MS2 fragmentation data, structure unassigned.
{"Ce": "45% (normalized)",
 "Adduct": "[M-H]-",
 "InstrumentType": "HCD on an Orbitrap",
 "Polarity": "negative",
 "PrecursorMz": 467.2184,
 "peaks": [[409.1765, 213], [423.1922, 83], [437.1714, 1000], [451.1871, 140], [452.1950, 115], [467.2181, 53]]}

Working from [M-H]-: M = 467.2184 + 1.0073 = 468.2257 Da.
Formula: C27H28N6O2, -3.6 ppm, RDBE 17 (one of 88 candidates at 5 ppm).
Subformula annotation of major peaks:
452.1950 C26H24N6O2-, loss of a methyl radical (CH3)
451.1871 C26H23N6O2-, loss of CH4
437.1714 C25H21N6O2-, loss of C2H6
423.1922 C25H23N6O-, loss of C2H4O
409.1765 C24H21N6O-, loss of C3H6O
The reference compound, n1c(-c2ccc(OC)c(OC)c2)[nH]c2cc(-c3nc4ccc(N5CCN(C)CC5)cc4[nH]3)ccc12, has the formula C27H28N6O2.
